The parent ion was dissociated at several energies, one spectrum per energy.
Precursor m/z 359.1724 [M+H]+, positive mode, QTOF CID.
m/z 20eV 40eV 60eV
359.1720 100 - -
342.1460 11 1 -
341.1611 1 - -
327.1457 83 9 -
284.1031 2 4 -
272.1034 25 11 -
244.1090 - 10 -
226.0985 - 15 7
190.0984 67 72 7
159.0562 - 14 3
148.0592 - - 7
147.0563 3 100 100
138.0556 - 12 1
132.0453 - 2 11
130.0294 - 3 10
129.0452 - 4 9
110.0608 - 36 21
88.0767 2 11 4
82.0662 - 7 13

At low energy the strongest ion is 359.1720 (C18H23N4O4+), but at high energy 147.0563 (C8H7N2O+) outgrows it.
FRAGMENTS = 342.1460 C18H20N3O4+; 327.1457 C17H19N4O3+; 272.1034 C14H14N3O3+; 226.0985 C13H12N3O+; 190.0984 C10H12N3O+; 159.0562 C9H7N2O+; 147.0563 C8H7N2O+; 138.0556 C7H8NO2+
FORMULA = C18H22N4O4
SMILES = COCCN1CC(C(=O)N(C)Cc2nc3ccccc3c(=O)[nH]2)CC1=O
